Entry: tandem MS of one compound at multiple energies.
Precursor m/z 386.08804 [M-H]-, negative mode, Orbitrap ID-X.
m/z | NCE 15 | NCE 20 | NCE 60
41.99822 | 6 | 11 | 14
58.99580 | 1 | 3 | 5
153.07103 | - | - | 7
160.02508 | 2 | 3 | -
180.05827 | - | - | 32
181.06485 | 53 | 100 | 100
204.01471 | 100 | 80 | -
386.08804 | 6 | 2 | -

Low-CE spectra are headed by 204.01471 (C7H10NO2S2-); high-CE spectra are headed by 181.06485 (C13H9O-).
1. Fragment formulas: 204.01471 C7H10NO2S2-; 181.06485 C13H9O-; 180.05827 C13H8O-; 41.99822 CNO-
2. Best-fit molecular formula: C20H21NO3S2
3. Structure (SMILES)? O=C(NCC1(O)CSCCSC1)C1c2ccccc2Oc2ccccc21
4. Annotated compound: N-[(6-hydroxy-1,4-dithiepan-6-yl)methyl]-9H-xanthene-9-carboxamide
